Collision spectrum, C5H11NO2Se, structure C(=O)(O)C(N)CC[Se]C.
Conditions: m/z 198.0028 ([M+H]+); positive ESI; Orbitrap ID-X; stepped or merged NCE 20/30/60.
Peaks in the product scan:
mz <- c(56.0493, 74.0234, 74.0596, 82.9396, 92.9239, 94.9396, 102.0545, 108.9549, 134.9703, 151.9968, 180.9758, 198.0028)
intensity <- c(1.00, 0.07, 0.06, 0.21, 0.05, 0.09, 0.24, 0.61, 0.20, 0.49, 0.90, 0.05)
